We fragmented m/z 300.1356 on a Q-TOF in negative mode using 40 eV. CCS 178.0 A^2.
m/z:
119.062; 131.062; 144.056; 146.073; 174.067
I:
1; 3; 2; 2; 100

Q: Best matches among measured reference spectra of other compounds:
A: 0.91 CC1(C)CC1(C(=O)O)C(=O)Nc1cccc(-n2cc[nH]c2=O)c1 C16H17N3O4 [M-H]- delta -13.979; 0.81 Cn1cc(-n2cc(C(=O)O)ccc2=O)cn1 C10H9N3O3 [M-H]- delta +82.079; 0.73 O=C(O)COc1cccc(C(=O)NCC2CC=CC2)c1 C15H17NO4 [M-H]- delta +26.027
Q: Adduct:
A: [M-H]-
Q: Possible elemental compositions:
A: C16H19N3O3 (+0.8 ppm), C13H20FN3O4 (-3.0 ppm), C11H20ClN7O (+3.6 ppm), C8H24ClN7OS (-7.6 ppm), C16H19F4N (-8.3 ppm); 31 CHNOPSFCl formulas within 10 ppm
Q: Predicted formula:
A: C16H19N3O3
Q: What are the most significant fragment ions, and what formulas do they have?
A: 174.067 C9H8N3O-, 131.062 C8H7N2-
Q: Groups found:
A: amide, alcohol, benzene ring, imidazole
Q: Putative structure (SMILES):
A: O=C(CC1(O)CCCC1)Nc1cccc(-n2cc[nH]c2=O)c1
